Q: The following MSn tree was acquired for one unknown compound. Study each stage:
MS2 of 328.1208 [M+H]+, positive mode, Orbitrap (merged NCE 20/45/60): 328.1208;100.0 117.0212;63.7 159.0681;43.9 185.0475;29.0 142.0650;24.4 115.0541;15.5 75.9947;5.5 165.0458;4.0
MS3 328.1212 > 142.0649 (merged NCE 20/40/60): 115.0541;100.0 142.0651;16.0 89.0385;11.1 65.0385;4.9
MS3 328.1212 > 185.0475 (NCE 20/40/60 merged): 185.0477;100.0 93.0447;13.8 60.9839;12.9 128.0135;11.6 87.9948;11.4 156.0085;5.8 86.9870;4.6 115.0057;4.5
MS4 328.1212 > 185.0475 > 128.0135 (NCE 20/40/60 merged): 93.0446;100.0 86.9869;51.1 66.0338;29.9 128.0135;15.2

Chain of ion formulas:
C18H19ClN3O+ -(C8H11ClN2O)-> C10H8N+
C18H19ClN3O+ -(C10H9N)-> C8H10ClN2O+
Determine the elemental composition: C18H18ClN3O
Structure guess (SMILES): CCCc1nn(C)c(C(=O)Nc2ccc3ccccc3c2)c1Cl
